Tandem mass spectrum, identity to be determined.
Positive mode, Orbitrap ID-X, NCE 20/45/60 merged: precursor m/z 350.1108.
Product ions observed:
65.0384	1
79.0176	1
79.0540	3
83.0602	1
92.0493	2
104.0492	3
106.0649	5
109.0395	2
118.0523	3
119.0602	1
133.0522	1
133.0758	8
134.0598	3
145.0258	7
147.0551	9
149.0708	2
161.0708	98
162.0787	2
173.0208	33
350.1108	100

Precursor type [M+H]+; M(neutral) = 350.1108 - 1.0073 = 349.1035 Da.
formula_candidates=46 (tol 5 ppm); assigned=C17H14F3N3O2; error=-0.8 ppm; rdbe=11
The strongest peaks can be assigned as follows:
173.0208 C8H4F3O+, loss of C9H11N3O
161.0708 C9H9N2O+, loss of C8H6F3NO
147.0551 C8H7N2O+, loss of C9H8F3NO
145.0258 C7H4F3+, loss of C10H11N3O2
133.0758 C8H9N2+, loss of C9H6F3NO2
Fragment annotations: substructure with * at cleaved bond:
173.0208 *C(=O)c1ccccc1C(F)(F)F
161.0708 *Cc1ccc(-c2ccnn2C)o1
147.0551 *c1ccc(-c2ccnn2C)o1
145.0258 *c1ccccc1C(F)(F)F
All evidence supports C17H14F3N3O2 with the connectivity FC(F)(F)c1ccccc1C(=O)NCc1ccc(-c2ccnn2C)o1.
